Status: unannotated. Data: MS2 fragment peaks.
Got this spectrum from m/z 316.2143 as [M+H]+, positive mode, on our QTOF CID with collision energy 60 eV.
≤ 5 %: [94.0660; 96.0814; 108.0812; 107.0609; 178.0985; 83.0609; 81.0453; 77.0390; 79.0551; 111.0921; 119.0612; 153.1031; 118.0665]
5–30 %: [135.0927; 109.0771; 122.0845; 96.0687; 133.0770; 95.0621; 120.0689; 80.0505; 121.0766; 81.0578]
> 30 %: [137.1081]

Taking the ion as [M+H]+, the neutral mass is 316.2143 - 1.0073 = 315.2070 Da.
Against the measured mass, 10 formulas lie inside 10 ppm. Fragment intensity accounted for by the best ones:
C14H26FN5O2 -0.1 ppm, 95%
C15H30N3O2P -1.7 ppm, 94%
C17H25N5O +3.5 ppm, 96%
C14H29N5OS -7.2 ppm, 90%
Coverage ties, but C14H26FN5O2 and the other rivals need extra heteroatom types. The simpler C17H25N5O is right (+3.5 ppm; RDBE 8).
Interpreting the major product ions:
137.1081 C8H13N2+, loss of C9H13N3O
135.0927 C8H11N2+, loss of C9H15N3O
133.0770 C8H9N2+, loss of C9H17N3O
122.0845 C7H10N2+, loss of C10H16N3O
120.0689 C7H8N2+, loss of C10H18N3O
109.0771 C6H9N2+, loss of C11H17N3O
96.0687 C5H8N2+, loss of C12H18N3O
95.0621 C5H7N2+, loss of C12H19N3O
80.0505 C5H6N+, loss of C12H20N4O
Give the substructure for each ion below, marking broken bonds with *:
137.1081 *C(C)c1c(C)nn(C)c1C
135.0927 *C1CCc2nc(C)cn2C1
133.0770 *C1CCc2nc(C)cn2C1
120.0689 *c1cn2c(n1)CCC(*)C2
Output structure Cc1cn2c(n1)CCC(NC(=O)C(C)c1c(C)nn(C)c1C)C2, formula C17H25N5O.
